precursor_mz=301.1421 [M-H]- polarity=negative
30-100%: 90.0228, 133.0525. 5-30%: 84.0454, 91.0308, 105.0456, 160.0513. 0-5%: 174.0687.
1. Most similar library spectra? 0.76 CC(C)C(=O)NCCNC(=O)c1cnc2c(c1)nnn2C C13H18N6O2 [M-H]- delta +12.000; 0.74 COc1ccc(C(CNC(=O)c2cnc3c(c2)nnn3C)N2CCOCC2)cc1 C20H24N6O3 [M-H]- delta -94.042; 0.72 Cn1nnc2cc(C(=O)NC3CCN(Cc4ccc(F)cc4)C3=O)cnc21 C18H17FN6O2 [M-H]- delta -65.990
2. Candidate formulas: C14H18N6O2 (+0.8 ppm), C8H24Cl2N8 (-2.4 ppm), C8H20F2N6O4 (-6.7 ppm), C18H22O4 (-8.1 ppm); 30 CHNOPSFCl formulas within 10 ppm
3. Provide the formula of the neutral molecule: C14H18N6O2
4. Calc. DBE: 9
5. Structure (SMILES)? CC(CN1CCCC1=O)NC(=O)c1cnc2c(c1)nnn2C
6. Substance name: 3-methyl-N-[1-(2-oxopyrrolidin-1-yl)propan-2-yl]-3H-[1,2,3]triazolo[4,5-b]pyridine-6-carboxamide
7. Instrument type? Bruker timsTOF Pro 2
8. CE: 40 eV
9. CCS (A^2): 176.6
